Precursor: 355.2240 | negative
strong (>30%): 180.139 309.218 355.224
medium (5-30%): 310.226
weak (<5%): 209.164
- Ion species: [M+HCOO]-
- Uncharged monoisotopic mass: 310.2256
- Formulas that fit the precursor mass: C17H30N2O3 (+0.5 ppm), C14H31FN2O4 (-3.2 ppm), C17H33ClF2 (+6.2 ppm); 12 CHNOPSFCl formulas within 10 ppm
- State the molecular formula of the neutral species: C17H30N2O3
- Count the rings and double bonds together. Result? 4
- Which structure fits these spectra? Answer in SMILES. O=C(NC1CCCCC1)C1CCCN(CC2(CO)COC2)C1
- Instrument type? Bruker timsTOF Pro 2
- Which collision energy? stepped 20/40/60 eV
- Collision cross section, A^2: 189.6
